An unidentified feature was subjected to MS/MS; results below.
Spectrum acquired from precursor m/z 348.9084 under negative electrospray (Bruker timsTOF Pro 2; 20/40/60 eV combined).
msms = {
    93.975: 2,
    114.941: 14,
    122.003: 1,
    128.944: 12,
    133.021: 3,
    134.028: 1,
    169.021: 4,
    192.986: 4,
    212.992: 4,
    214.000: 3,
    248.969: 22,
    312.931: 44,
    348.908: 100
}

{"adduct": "[M-H]-", "neutral_mass": "349.9154", "precursor_ion": "C11H4Cl2FN2O2S2-", "fragments": "312.931 C11H3ClFN2O2S2-; 114.941 C4ClS-", "neutral_losses": "ClH (hydrogen chloride) to 312.931", "formula": "C11H5Cl2FN2O2S2", "rdbe": "9", "groups": "aniline nitrogen, nitrile, sulfonamide, benzene ring, thiophene, aryl fluoride, aryl chloride", "smiles": "N#Cc1cc(F)ccc1NS(=O)(=O)c1cc(Cl)sc1Cl"}
